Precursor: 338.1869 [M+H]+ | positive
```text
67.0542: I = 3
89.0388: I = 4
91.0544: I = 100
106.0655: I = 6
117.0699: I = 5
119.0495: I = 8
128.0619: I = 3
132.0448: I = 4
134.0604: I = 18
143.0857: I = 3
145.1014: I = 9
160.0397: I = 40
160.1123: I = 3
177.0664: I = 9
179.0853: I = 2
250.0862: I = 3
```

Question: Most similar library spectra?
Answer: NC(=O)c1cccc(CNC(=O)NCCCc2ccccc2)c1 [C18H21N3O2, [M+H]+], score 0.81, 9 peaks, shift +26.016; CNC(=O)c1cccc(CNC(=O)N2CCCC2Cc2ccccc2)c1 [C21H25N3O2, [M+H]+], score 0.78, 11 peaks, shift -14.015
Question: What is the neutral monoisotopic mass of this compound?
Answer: 337.1790
Question: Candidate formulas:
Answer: C13H23N9S (-0.3 ppm), C20H23N3O2 (+1.8 ppm), C12H28ClN7S (-5.7 ppm), C15H29FNO4P (-6.5 ppm), C14H28ClN3O4 (+8.3 ppm); 29 CHNOPSFCl formulas within 10 ppm
Question: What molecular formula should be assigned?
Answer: C20H23N3O2
Question: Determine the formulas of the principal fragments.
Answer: 177.0664 C9H9N2O2+; 160.0397 C9H6NO2+; 145.1014 C11H13+; 134.0604 C8H8NO+; 119.0495 C8H7O+; 117.0699 C9H9+; 106.0655 C7H8N+; 91.0544 C7H7+
Question: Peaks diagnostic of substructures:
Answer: 91.0544 = benzyl/tropylium
Question: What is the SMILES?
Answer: NC(=O)c1cccc(CNC(=O)NCC2(c3ccccc3)CCC2)c1
Question: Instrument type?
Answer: Bruker timsTOF Pro 2
Question: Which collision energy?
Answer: 40 eV
Question: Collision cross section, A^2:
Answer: 175.9
